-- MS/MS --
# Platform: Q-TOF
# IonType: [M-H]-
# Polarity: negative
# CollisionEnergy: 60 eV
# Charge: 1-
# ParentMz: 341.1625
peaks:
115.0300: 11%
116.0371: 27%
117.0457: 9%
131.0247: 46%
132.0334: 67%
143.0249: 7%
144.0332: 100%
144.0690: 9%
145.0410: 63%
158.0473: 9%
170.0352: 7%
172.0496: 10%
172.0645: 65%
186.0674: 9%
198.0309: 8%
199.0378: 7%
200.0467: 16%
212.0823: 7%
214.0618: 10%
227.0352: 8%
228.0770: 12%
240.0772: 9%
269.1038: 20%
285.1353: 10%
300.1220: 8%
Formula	C18H22N4O3
Smiles	CCN1CCCN(C(=O)c2ccc3c(c2)[nH]c(=O)n3C2CC2)CC1=O
